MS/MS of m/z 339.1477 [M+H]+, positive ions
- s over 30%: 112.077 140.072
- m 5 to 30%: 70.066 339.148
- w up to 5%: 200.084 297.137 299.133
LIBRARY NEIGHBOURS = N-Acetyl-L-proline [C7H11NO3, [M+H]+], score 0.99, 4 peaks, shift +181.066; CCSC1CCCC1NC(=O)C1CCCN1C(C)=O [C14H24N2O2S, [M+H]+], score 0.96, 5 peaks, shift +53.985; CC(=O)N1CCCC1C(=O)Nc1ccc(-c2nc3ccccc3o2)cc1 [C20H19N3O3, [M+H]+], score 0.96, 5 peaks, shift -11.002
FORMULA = C17H23ClN2O3
FRAGMENTS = 297.137 C15H22ClN2O2+, 140.072 C7H10NO2+, 112.077 C6H10NO+, 70.066 C4H8N+
GROUPS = amide, benzene ring, pyrrolidine, aryl chloride
SMILES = CCOc1ccc(Cl)cc1CCNC(=O)C1CCCN1C(C)=O
NAME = (2S)-1-acetyl-N-[2-(5-chloro-2-ethoxyphenyl)ethyl]pyrrolidine-2-carboxamide
INSTRUMENT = Bruker timsTOF Pro 2
COLLISION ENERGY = 20 eV
CCS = 174.0
